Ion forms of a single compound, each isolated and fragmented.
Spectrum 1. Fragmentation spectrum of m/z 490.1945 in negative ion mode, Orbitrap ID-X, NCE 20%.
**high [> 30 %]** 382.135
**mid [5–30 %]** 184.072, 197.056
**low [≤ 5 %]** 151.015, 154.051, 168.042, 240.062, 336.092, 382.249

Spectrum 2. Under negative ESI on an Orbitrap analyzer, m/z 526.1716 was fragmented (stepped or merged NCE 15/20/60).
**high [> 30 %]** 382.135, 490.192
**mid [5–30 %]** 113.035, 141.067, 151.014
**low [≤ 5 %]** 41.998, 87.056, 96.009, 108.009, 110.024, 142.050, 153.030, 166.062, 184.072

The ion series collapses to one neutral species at 491.2018 from 490.1945 as [M-H]-, 491.2022 from 526.1716 as [M+Cl]-.
FORMULA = C22H29N5O8
FRAGMENTS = from the [M-H]- precursor, 382.135 C15H20N5O7-; 197.056 C8H9N2O4-; 184.072 C7H10N3O3-; 151.015 C6H3N2O3-
SMILES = CCOC(=O)C=CC(=O)N(CC(N)=O)NC(=O)C(C)NC(=O)C(C)NC(=O)OCc1ccccc1
